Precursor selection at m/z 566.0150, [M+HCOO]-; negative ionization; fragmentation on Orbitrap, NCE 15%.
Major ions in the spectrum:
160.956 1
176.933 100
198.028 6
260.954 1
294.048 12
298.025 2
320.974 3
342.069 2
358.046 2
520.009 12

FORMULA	C20H16Cl2F3N3O4S
SMILES	OCC1OC(Sc2ccc(Cl)c(Cl)c2)C(O)C(n2cc(-c3cc(F)c(F)c(F)c3)nn2)C1O
